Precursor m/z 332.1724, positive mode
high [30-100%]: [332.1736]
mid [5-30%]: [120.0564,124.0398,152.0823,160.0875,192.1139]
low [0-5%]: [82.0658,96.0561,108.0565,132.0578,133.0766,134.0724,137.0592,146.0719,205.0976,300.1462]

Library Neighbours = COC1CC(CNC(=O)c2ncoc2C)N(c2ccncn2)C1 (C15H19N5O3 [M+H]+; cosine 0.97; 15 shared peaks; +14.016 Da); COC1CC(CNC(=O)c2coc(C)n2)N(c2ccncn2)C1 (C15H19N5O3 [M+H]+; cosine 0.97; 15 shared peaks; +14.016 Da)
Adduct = [M+H]+
Candidate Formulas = C16H21N5O3 (+2.1 ppm), C11H21F4N5O2 (+6.0 ppm), C16H21F4N3 (-6.2 ppm), C10H26ClN5O5 (+8.7 ppm), C13H22F5N3O (-9.6 ppm); 35 CHNOPSFCl formulas within 10 ppm
Formula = C16H21N5O3
Precursor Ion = C16H22N5O3+
Smiles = CCc1ocnc1C(=O)NCC1CC(OC)CN1c1ccncn1
Instrument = Bruker timsTOF Pro 2
Collision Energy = 20/40/60 eV combined
Ccs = 180.5
